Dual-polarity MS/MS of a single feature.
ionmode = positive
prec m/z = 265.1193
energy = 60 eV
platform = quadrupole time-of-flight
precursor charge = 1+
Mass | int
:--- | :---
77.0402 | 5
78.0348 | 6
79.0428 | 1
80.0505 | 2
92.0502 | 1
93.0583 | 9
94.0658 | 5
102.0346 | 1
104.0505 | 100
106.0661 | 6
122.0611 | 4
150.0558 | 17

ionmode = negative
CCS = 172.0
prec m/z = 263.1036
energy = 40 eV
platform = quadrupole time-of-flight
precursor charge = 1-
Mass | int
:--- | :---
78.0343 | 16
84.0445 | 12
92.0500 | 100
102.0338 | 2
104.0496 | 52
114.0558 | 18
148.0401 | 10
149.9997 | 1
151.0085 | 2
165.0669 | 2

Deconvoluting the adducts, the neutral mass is 264.1120 from 265.1193 as [M+H]+; 264.1109 from 263.1036 as [M-H]-.
1. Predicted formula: C13H16N2O4
2. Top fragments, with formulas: from the [M-H]- precursor, 114.0558 C5H8NO2-; 104.0496 C7H6N-; 92.0500 C6H6N-; 84.0445 C4H6NO-; 78.0343 C5H4N-
3. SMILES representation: O=C(NC(Cc1ccncc1)C(=O)O)C1CCOC1
